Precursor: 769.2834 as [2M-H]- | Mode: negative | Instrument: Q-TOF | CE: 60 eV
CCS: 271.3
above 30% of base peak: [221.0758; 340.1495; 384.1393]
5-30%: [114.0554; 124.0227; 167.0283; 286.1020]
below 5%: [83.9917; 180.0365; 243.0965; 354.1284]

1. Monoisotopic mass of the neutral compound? 385.1460
2. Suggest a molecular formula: C20H23N3O3S
3. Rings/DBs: 11
4. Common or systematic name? rac-1-[(3R,4R)-1-benzyl-4-(1,3-thiazol-2-yl)pyrrolidine-3-carbonyl]pyrrolidine-3-carboxylic acid
5. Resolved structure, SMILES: O=C(O)C1CCN(C(=O)C2CN(Cc3ccccc3)CC2c2nccs2)C1
